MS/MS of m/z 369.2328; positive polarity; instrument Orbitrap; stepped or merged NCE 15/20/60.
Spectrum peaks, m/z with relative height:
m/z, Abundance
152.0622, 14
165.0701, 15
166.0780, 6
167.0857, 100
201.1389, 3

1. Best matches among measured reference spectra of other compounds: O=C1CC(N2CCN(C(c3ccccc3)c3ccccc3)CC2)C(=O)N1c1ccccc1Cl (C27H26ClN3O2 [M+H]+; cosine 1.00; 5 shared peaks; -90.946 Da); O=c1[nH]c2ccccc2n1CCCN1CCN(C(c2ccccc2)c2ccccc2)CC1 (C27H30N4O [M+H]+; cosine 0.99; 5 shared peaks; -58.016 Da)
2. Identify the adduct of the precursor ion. [M+H]+
3. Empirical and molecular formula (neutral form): C26H28N2
4. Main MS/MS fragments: 167.0857 C13H11+, 166.0780 C13H10+, 165.0701 C13H9+
5. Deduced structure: C(=Cc1ccccc1)CN1CCN(C(c2ccccc2)c2ccccc2)CC1
6. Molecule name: cinnarizine
